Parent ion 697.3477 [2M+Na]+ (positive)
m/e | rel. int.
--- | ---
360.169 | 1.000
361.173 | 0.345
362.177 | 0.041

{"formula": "C20H23N3O2", "instrument": "Bruker timsTOF Pro 2", "collision_energy": "20 eV", "ccs": "258.4"}
